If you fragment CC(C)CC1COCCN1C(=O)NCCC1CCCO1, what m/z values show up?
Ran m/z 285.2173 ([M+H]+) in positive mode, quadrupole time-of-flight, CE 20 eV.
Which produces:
strong (>30%): 144.1388 285.2180
medium (5-30%): 83.0862 97.0658 114.0556 142.0868 170.1184
weak (<5%): 88.0400
CCS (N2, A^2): 168.1
